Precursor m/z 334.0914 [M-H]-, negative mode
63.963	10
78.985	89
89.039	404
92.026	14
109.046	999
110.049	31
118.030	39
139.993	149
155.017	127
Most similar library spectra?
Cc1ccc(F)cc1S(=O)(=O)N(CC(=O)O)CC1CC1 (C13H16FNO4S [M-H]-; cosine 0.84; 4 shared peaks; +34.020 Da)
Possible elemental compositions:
C14H23Cl2N3S (-0.9 ppm), C17H18FNO3S (-1.4 ppm), C12H21F4NOS2 (-4.2 ppm); 74 CHNOPSFCl formulas within 10 ppm
Which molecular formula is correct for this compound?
C17H18FNO3S
Identify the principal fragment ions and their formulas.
155.017 C7H7O2S-, 139.993 C6H4O2S-, 109.046 C7H6F-, 89.039 C7H5-, 78.985 CH3O2S-
Groups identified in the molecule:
amide; sulfone; benzene ring; aryl fluoride
Any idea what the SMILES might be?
CC(NC(=O)Cc1cccc(F)c1)c1ccc(S(C)(=O)=O)cc1
Instrument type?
Bruker timsTOF Pro 2
Which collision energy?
60 eV
Collision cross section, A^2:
180.9
